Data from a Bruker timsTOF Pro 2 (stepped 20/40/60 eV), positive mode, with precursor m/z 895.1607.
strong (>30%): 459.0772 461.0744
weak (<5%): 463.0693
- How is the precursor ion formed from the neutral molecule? [2M+Na]+
- Exact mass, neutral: 436.0860
- Assigned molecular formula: C20H21ClN2O5S
